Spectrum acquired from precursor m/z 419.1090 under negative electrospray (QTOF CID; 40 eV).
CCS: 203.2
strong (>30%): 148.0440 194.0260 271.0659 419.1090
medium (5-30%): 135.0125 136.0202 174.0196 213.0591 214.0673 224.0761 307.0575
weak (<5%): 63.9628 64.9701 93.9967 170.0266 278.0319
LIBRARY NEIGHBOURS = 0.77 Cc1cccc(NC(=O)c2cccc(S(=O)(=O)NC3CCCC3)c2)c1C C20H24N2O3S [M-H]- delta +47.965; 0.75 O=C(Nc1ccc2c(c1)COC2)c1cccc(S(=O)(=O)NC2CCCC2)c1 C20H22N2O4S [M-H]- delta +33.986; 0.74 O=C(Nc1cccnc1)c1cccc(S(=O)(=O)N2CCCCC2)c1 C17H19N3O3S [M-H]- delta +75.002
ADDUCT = [M-H]-
CANDIDATE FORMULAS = C16H17F5N6S (+1.7 ppm), C20H21FN2O5S (+1.8 ppm), C10H22F6N6OS2 (-9.0 ppm); 232 CHNOPSFCl formulas within 10 ppm
FORMULA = C20H21FN2O5S
PRECURSOR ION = C20H20FN2O5S-
FRAGMENTS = 307.0575 C14H12FN2O3S-, 278.0319 C13H9FNO3S-, 214.0673 C13H9FNO-, 194.0260 C9H5FNO3-, 174.0196 C9H4NO3-, 148.0440 C5H10NO2S-, 136.0202 C7H3FNO-
SMILES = COC(=O)c1cc(NC(=O)c2cccc(S(=O)(=O)NC3CCCC3)c2)ccc1F
NAME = methyl 5-[3-(cyclopentylsulfamoyl)benzamido]-2-fluorobenzoate
